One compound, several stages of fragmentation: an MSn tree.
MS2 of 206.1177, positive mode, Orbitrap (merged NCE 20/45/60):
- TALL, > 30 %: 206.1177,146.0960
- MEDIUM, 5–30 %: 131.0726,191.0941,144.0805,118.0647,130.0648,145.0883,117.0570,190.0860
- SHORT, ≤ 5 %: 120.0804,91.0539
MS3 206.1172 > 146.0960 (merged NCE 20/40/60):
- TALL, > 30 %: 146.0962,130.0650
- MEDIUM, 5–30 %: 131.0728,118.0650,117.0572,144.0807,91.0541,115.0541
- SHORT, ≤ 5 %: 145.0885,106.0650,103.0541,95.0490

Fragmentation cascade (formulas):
C12H16NO2+ -(C2H4O2)-> C10H12N+
Q: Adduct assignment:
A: [M+H]+
Q: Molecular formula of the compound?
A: C12H15NO2
Q: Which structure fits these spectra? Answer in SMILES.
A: CN(C)c1ccc(C2(C(=O)O)CC2)cc1
